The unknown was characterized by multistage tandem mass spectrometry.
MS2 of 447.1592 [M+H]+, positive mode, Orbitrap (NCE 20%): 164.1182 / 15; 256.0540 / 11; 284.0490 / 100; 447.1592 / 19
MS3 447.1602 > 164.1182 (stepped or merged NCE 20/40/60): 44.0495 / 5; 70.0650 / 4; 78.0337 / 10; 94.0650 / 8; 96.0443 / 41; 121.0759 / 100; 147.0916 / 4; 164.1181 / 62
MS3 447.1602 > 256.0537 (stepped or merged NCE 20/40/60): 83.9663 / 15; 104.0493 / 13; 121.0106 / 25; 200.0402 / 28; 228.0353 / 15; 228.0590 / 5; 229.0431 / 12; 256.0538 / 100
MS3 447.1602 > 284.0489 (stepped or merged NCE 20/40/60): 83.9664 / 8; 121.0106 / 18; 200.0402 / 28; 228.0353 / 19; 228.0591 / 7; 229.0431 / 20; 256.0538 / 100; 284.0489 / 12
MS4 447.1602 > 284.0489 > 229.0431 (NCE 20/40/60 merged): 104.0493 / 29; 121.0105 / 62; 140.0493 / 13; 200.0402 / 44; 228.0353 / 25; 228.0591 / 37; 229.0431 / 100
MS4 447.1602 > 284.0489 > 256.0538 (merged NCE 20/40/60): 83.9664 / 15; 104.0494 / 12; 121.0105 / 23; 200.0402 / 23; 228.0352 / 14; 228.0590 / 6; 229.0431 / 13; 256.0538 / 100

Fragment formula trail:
C23H23N6O2S+ -(C14H9N3O2S)-> C9H14N3+
C23H23N6O2S+ -(C10H13N3O)-> C13H10N3OS+
C23H23N6O2S+ -(C9H13N3)-> C14H10N3O2S+ -(C2HNO)-> C12H9N2OS+
C23H23N6O2S+ -(C9H13N3)-> C14H10N3O2S+ -(CO)-> C13H10N3OS+
1. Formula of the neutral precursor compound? C23H22N6O2S
2. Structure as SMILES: Cc1nn(CC(=O)N2CCN(c3ccccn3)CC2)c(=O)c2nc(-c3ccccc3)sc12
3. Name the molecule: 7-METHYL-5-{2-OXO-2-[4-(PYRIDIN-2-YL)PIPERAZIN-1-YL]ETHYL}-2-PHENYL-4H,5H-[1,3]THIAZOLO[4,5-D]PYRIDAZIN-4-ONE
